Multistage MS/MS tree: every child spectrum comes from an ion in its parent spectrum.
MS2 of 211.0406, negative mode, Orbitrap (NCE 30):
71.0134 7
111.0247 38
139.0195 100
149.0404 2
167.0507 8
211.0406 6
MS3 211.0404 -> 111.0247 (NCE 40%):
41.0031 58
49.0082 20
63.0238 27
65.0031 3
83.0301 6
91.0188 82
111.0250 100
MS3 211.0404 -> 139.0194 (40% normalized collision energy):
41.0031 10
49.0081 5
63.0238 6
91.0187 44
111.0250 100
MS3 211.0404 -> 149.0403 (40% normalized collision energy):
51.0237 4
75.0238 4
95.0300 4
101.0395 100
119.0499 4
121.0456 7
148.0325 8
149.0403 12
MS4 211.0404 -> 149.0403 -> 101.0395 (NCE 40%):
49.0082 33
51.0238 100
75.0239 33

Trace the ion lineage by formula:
C10H8FO4- -(C4H4O3)-> C6H4FO-
C10H8FO4- -(FH5O3)-> C10H3O-
C10H8FO4- -(CH2O3)-> C9H6FO- -(CHFO)-> C8H5-
Q: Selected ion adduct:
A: [M-H]-
Q: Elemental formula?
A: C10H9FO4
Q: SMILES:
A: O=C(O)C1CC(O)c2cc(F)ccc2O1
